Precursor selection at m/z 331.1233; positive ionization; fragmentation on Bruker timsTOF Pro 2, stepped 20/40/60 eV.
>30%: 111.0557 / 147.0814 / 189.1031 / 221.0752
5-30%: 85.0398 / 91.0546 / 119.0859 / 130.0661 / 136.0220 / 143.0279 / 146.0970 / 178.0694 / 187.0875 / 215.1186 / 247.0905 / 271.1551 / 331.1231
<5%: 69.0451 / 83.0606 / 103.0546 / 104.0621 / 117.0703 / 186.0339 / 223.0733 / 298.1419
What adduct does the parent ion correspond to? [M+H]+
Deduce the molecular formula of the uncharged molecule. C16H18N4O2S
Translate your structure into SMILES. Cc1nnc(C(C)Sc2nnc(-c3ccc(C(C)C)cc3)o2)o1
Identified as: 2-{[1-(5-methyl-1,3,4-oxadiazol-2-yl)ethyl]sulfanyl}-5-[4-(propan-2-yl)phenyl]-1,3,4-oxadiazole
